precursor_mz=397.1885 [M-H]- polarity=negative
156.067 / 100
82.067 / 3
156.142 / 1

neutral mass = 398.1954
formula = C21H26N4O4
smiles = CC(C)c1nn(-c2ccccc2)cc1CNC(=O)N1CC2COCC2(C(=O)O)C1
instrument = Bruker timsTOF Pro 2
collision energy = 40 eV
ccs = 197.1
